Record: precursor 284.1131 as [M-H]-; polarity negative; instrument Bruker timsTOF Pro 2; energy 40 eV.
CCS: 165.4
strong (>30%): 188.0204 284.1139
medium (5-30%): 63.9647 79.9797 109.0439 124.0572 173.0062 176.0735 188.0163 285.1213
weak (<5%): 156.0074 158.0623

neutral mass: 285.1199
candidate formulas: C14H20FNO2S (+1.7 ppm), C9H16ClN9 (-4.7 ppm), C9H21ClFN5S (+4.7 ppm), C11H19ClF3N3 (-5.6 ppm); 19 CHNOPSFCl formulas within 10 ppm
formula: C14H20FNO2S
fragments: 188.0204 C7H7FNO2S-; 176.0735 C7H14NO2S-; 79.9797 H2NO2S-
smiles: Cc1cc(S(=O)(=O)NC2CCCCC2C)ccc1F
